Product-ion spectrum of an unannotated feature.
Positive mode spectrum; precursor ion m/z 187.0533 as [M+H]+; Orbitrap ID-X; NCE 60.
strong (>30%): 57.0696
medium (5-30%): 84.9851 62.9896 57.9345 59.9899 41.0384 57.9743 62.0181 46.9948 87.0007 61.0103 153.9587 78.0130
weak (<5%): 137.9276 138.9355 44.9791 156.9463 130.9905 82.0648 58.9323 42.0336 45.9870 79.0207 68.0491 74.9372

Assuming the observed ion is [M+H]+, M is 187.0533 - 1.0073 = 186.0460 Da.
7 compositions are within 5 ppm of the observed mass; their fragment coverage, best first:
C7H10N2O2S -1.5 ppm, 85%
C5H12FO4P +1.6 ppm, 51%
C6H12ClFO3 +0.7 ppm, 44%
Top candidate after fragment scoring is C7H10N2O2S at -1.5 ppm with RDBE 4.
Major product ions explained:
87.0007 C2H3N2S+, loss of C5H8O2
84.9851 C2HN2S+, loss of C5H10O2
57.0696 C4H9+, loss of C3H2N2O2S; butyl cation
41.0384 C3H5+, loss of C4H6N2O2S
Suggested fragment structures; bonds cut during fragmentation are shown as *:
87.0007 *c1nnc(*)s1
84.9851 *c1nnc(*)s1
57.0696 *C(C)(C)C
Identified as CC(C)(C)c1nnc(C(=O)O)s1 (molecular formula C7H10N2O2S).
